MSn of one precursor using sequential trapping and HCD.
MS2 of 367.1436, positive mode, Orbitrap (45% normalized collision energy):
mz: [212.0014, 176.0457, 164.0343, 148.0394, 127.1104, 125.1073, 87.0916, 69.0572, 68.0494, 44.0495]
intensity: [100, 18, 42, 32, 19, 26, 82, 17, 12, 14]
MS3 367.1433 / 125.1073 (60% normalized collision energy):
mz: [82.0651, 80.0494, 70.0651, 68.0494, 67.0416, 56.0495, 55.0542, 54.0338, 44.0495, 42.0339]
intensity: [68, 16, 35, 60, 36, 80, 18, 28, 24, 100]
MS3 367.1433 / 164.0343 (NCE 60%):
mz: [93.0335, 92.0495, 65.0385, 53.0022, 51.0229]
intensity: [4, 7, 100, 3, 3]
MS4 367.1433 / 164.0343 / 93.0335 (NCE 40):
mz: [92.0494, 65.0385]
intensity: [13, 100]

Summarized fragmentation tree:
C16H23N4O4S+, minus C9H10N2O4S gives C7H13N2+
{"adduct": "[M+H]+", "formula": "C16H22N4O4S", "smiles": "Cn1c(=O)oc2cc(S(=O)(=O)N3CCC(N4CCNCC4)C3)ccc21"}
